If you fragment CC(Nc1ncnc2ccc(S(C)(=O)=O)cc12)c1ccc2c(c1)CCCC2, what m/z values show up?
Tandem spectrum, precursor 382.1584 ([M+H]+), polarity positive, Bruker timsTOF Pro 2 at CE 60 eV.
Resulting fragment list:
Mass;Relative;ion
224.0503;181;
159.1177;421;C12H15+
145.0645;945;
133.0648;20;
131.0863;293;C10H11+
130.0784;71;C10H10+
129.0708;61;C10H9+
118.0538;107;
117.0709;1000;C9H9+
115.0554;128;C9H7+
91.0554;120;C7H7+
